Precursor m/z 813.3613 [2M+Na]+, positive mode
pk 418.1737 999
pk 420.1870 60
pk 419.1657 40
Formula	C22H25N3O4
Fragments	418.1737 C22H25N3NaO4+
Smiles	C=CCOc1ccc(C(=O)N2CCC(C(=O)Nc3ccccn3)CC2)cc1OC
Instrument	Bruker timsTOF Pro 2
Collision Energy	40 eV
